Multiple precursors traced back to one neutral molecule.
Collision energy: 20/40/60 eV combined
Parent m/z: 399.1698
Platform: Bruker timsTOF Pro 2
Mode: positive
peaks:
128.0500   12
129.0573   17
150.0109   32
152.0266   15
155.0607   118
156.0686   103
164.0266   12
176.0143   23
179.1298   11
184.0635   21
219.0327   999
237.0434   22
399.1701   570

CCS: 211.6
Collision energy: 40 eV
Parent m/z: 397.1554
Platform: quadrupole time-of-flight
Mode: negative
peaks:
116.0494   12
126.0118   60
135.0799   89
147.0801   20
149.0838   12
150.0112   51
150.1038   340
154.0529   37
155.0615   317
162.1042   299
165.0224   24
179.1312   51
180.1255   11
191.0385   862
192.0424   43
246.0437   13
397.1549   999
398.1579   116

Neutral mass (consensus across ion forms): 398.1625 from 399.1698 as [M+H]+, 398.1627 from 397.1554 as [M-H]-
Question: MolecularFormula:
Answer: C20H23ClN6O
Question: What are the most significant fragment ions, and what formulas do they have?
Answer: from the [M+H]+ precursor, 219.0327 C11H8ClN2O+; 156.0686 C10H8N2+; 155.0607 C10H7N2+
Question: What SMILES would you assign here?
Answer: CCc1nc(C2CCN(C(=O)c3cc(C)n(-c4ccccc4Cl)n3)CC2)n[nH]1
